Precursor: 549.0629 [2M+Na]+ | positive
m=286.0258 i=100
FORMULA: C11H9N3O3S
FRAGMENTS: 286.0258 C11H9N3NaO3S+
RDBE: 9
INSTRUMENT: Bruker timsTOF Pro 2
COLLISION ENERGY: 40 eV
CCS: 201.2
